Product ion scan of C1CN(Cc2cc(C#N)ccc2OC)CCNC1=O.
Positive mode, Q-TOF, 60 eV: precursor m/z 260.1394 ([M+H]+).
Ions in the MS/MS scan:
63.0234:25;
89.0389:999 [C7H5+];
90.0339:56 [C6H4N+];
116.0499:462 [C8H6N+]
